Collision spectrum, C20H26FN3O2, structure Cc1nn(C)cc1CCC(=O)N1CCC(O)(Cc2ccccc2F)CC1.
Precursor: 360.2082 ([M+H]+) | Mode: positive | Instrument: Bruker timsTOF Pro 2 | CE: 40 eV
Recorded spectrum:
m/z intensidade
109.0763 1.000
192.1185 0.479
151.0868 0.304
150.0718 0.216
163.0917 0.073
109.0449 0.048
342.1971 0.027
97.0758 0.026
